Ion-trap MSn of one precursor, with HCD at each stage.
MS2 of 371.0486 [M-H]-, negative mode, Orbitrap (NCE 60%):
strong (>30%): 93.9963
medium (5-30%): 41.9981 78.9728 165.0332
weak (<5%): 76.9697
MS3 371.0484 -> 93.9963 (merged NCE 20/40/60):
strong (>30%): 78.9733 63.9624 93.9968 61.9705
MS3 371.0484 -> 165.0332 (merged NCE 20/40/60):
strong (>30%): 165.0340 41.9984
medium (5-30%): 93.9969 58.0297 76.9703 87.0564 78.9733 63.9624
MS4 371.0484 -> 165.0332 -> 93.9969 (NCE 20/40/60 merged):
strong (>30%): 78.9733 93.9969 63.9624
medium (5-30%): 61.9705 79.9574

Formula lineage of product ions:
C13H15N4O5S2- -(C12H11N3O3S)-> CH4NO2S-
C13H15N4O5S2- -(C9H6N2O2S)-> C4H9N2O3S- -(C3H5NO)-> CH4NO2S-
Which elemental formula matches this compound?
C13H16N4O5S2
Structure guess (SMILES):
CS(=O)(=O)NC(=O)CCNC(=O)CCc1nc(-c2ccsc2)no1
